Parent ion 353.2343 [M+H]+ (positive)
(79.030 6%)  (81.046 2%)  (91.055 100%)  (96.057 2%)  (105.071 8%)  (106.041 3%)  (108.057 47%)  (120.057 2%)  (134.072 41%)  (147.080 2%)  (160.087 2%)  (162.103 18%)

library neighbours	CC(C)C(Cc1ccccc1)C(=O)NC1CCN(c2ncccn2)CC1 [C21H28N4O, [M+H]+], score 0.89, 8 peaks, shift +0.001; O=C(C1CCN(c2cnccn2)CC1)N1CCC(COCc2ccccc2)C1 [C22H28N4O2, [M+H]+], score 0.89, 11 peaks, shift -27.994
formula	C21H28N4O
fragments	162.103 C9H12N3+, 134.072 C7H8N3+, 108.057 C5H6N3+, 105.071 C8H9+, 91.055 C7H7+
diagnostic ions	91.055 = benzyl/tropylium
rdbe	10
smiles	CC(C)C(CC(=O)NC1CCN(c2ncccn2)CC1)c1ccccc1
instrument	Bruker timsTOF Pro 2
collision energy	60 eV
ccs	180.4
